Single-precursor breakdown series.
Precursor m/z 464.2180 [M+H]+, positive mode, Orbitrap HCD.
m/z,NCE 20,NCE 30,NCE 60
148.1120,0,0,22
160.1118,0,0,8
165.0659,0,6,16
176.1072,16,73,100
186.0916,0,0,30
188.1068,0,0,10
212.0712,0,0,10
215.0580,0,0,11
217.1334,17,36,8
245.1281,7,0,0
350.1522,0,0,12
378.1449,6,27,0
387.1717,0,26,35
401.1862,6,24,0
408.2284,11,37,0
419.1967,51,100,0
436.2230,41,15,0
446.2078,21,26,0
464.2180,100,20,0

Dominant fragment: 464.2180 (C26H30N3O5+) at low energy, 176.1072 (C11H14NO+) at high energy.
Fragment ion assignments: 446.2078 C26H28N3O4+, 436.2230 C25H30N3O4+, 419.1967 C25H27N2O4+, 408.2284 C24H30N3O3+, 401.1862 C25H25N2O3+, 387.1717 C24H23N2O3+, 378.1449 C21H20N3O4+, 217.1334 C13H17N2O+. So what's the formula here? C26H29N3O5. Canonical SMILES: CC1(C)C=Cc2c(ccc3c2[N+]([O-])=C2C3(O)CC34NC(=O)C5(CCCN5C3=O)CC4C2(C)C)O1. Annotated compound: (-)-Notoamide U.
